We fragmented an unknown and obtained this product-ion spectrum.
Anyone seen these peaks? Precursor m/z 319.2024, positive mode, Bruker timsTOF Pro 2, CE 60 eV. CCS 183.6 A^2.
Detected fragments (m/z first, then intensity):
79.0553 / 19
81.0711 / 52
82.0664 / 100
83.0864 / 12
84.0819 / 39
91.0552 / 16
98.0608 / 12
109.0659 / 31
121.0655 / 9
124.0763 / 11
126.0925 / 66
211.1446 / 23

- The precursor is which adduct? [M+H]+
- Elemental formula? C18H26N2O3
- Connectivity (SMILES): Cc1cccc(OCCCC(=O)N2CCC(CC(N)=O)CC2)c1
